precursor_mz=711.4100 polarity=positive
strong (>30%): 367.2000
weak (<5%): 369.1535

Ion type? [2M+Na]+. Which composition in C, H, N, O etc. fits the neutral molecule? C20H28N2O3. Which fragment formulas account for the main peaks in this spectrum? 367.2000 C20H28N2NaO3+. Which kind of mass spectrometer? Bruker timsTOF Pro 2. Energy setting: 20/40/60 eV combined. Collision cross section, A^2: 269.5.
